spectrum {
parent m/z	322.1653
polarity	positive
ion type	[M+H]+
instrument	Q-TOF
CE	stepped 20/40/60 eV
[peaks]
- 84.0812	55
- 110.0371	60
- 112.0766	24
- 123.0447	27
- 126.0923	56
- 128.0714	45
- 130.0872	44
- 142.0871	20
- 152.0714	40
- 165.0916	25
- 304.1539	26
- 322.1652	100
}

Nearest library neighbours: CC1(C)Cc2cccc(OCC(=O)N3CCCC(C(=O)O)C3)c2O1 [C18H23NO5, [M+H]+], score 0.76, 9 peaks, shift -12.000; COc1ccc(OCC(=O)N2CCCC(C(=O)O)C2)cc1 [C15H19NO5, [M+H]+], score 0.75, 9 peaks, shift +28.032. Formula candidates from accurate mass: C10H23N7O3S (-0.9 ppm), C17H23NO5 (+1.2 ppm), C21H23NS (+9.0 ppm); 27 CHNOPSFCl formulas within 10 ppm. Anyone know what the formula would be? C17H23NO5. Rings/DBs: 7. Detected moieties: carboxylic acid, amide, benzene ring, piperidine. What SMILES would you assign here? CCCOc1ccc(OCC(=O)N2CCCC(C(=O)O)C2)cc1.
